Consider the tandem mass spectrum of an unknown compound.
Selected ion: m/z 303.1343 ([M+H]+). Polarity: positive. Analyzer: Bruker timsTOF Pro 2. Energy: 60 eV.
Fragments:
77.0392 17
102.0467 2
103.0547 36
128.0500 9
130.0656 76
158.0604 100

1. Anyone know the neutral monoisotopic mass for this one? 302.1267
2. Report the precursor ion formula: C16H19N2O4+
3. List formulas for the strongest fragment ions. 158.0604 C10H8NO+; 130.0656 C9H8N+; 77.0392 C6H5+
4. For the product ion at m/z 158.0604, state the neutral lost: C6H11NO3
5. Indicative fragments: 130.0656 = indolylmethyl (quinolinium); 77.0392 = phenyl
6. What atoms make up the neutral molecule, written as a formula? C16H18N2O4
7. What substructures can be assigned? carboxylic acid; amide; benzene ring; indole; morpholine
8. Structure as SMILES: Cn1cc(C(=O)N2CCOCC2CC(=O)O)c2ccccc21
9. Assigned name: 2-[4-(1-methyl-1H-indole-3-carbonyl)morpholin-3-yl]acetic acid
